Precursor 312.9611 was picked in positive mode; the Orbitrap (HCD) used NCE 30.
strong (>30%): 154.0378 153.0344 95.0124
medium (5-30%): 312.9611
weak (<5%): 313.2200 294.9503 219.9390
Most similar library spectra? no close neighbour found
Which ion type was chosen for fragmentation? [M+H]+
Q: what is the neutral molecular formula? C12H6Cl2N2O2S
Identify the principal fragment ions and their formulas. 95.0124 C5H3O2+
